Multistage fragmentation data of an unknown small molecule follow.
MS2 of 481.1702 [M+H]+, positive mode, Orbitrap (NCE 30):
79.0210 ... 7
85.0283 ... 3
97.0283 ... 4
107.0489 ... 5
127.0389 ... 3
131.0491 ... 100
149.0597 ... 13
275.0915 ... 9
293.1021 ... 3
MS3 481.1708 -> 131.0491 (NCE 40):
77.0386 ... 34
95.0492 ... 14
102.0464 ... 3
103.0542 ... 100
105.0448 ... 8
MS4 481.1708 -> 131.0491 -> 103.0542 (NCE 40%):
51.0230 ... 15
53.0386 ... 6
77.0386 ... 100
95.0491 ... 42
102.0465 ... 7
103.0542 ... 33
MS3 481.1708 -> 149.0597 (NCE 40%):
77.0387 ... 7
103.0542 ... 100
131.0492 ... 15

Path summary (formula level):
C23H29O11+ -(C14H22O10)-> C9H7O+ -(CO)-> C8H7+
C23H29O11+ -(C14H20O9)-> C9H9O2+
Question: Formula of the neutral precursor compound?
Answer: C23H28O11
Question: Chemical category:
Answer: Fatty Acyls / Fatty acyl glycosides
Question: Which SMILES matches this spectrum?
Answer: COC(=O)C1=CC(O)C(O)C(OC2OC(COC(=O)C=Cc3ccccc3)C(O)C(O)C2O)C1
